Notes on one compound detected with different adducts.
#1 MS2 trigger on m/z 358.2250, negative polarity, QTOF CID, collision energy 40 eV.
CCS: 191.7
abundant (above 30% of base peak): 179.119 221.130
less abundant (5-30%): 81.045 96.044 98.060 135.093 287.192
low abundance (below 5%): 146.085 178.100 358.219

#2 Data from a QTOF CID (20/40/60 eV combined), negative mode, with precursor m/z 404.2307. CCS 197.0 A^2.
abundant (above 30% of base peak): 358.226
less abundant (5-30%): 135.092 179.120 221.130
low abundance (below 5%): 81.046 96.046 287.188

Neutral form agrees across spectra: 359.2323 from 358.2250 as [M-H]-; 359.2325 from 404.2307 as [M+HCOO]-.
Empirical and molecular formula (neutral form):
C19H29N5O2
Q: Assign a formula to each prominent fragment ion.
from the [M+HCOO]- precursor, 358.226 C19H28N5O2-; 221.130 C12H17N2O2-; 179.120 C10H15N2O-; 135.092 C8H11N2-; 81.046 C4H5N2-
What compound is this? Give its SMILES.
CCN1C(=O)CCC(C(=O)NCC2=CCN(C)CC2)C1c1ccnn1C
